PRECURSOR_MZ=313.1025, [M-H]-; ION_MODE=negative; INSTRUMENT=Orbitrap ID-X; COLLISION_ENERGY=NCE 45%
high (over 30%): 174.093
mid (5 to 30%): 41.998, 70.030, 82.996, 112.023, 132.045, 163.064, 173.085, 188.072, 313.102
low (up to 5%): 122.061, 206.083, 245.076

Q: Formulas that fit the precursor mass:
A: C17H15F5 (+1.2 ppm), C12H13F3N6O (-1.6 ppm), C9H20ClFN6OS (+1.9 ppm), C17H18N2O2S (+2.8 ppm), C15H20FO4P (+4.6 ppm); 25 CHNOPSFCl formulas within 5 ppm
Q: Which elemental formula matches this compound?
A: C17H18N2O2S
Q: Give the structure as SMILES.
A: O=C(Cc1ccc(NC(=O)C2CC2)cc1)NCc1cccs1
